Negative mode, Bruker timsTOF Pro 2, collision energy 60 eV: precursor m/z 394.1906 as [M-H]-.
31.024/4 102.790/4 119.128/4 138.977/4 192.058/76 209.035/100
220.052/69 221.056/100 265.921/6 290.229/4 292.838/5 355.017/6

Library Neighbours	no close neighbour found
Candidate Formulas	C21H25N5O3 (+5.4 ppm), C23H26FN3O2 (-7.7 ppm), C10H27F2N7O7 (+9.8 ppm); 65 CHNOPSFCl formulas within 10 ppm
Formula	C21H25N5O3
Precursor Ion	C21H24N5O3-
Smiles	CC(C)NC(=O)CN1CCN(C(=O)c2c[nH]nc2-c2cc3ccccc3o2)CC1
